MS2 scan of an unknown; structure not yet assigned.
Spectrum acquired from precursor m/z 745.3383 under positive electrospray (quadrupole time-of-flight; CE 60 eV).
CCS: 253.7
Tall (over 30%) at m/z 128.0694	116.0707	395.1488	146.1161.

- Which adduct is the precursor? [2M+H]+
- Assigned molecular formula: C18H23F3N2O3
- Inferred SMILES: COCC1CN(C(=O)NC2CC2c2ccccc2C(F)(F)F)CC(C)O1
- Assigned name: 2-(methoxymethyl)-6-methyl-N-{2-[2-(trifluoromethyl)phenyl]cyclopropyl}morpholine-4-carboxamide
